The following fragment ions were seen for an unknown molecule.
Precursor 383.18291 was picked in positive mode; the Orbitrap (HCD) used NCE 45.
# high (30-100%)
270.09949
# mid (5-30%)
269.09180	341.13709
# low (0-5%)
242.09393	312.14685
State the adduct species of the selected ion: [M+H]+. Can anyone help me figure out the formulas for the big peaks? 341.13709 C16H17N6O3+, 312.14685 C16H18N5O2+, 270.09949 C13H12N5O2+. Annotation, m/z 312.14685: C16H18N5O2+. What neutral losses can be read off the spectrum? C3H6 (propene) to 341.13709. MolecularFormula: C19H22N6O3. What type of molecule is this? Phenol ethers. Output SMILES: C(C)(C)n1ncnc1-c1cn2c(n1)-c1ccc(OC(C)C(N)=O)cc1OCC2.
